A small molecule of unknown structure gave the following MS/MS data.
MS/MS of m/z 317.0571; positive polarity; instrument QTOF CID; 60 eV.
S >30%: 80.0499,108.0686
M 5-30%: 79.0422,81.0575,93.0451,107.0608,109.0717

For [M+H]+ the neutral molecule weighs 317.0571 - 1.0073 = 316.0498.
Elemental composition C13H11F3N2O2S (+1.6 ppm, RDBE 8), picked from 84 formulas within 10 ppm.
Key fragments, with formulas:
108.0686 C6H8N2+, loss of C7H4F3O2S
107.0608 C6H7N2+, loss of C7H5F3O2S
93.0451 C5H5N2+, loss of C8H7F3O2S
80.0499 C5H6N+, loss of C8H6F3NO2S
79.0422 C5H5N+, loss of C8H7F3NO2S
Bond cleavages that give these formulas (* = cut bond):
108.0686 *Nc1ccncc1C
107.0608 *Nc1ccncc1C
93.0451 *Nc1ccncc1*
80.0499 *c1ccncc1*
These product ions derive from Cc1cnccc1NS(=O)(=O)c1ccc(C(F)(F)F)cc1, molecular formula C13H11F3N2O2S.
